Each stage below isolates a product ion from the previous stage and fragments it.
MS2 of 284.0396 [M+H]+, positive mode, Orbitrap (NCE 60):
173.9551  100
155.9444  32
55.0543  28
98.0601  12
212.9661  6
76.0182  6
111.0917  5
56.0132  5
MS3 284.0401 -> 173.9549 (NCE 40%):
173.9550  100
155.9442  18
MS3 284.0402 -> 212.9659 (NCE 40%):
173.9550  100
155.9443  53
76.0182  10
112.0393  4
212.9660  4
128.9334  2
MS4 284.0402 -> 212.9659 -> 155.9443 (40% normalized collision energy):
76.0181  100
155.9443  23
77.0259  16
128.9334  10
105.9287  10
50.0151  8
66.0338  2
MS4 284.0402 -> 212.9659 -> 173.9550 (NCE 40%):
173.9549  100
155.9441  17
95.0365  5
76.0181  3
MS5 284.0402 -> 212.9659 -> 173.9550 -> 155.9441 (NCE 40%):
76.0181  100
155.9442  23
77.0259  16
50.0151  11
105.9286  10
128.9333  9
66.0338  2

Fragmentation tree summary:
C11H15BrN3O+ -(C4H9N)-> C7H6BrN2O+ -(C2H3NO)-> C5H3BrN+
C11H15BrN3O+ -(C4H9N)-> C7H6BrN2O+ -(C2HN)-> C5H5BrNO+ -(H2O)-> C5H3BrN+
1. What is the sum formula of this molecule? C11H14BrN3O
2. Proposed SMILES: CN(C(=O)N1CCCC1)c1ccc(Br)cn1
3. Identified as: N-(5-bromopyridin-2-yl)-N-methylpyrrolidine-1-carboxamide
